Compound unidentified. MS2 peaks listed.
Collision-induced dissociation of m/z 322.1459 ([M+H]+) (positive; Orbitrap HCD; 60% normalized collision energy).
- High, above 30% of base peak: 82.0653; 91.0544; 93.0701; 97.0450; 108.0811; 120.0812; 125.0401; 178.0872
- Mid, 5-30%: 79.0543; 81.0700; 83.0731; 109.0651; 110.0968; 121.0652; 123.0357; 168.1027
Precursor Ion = C17H21FNO4+
Formula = C17H20FNO4
Rdbe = 8
Smiles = COC(=O)C1CC12CCN(C(=O)COc1ccc(F)cc1)CC2
